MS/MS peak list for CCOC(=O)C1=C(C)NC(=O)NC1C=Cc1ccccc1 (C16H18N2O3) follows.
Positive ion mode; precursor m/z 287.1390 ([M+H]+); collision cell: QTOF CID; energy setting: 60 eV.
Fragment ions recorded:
#m/z	Rel. Int.	label
77.039	11	C6H5+
91.055	8	C7H7+
115.054	36	C9H7+
127.055	45
128.062	100
151.054	9	C12H7+
152.062	41	C12H8+
154.068	14
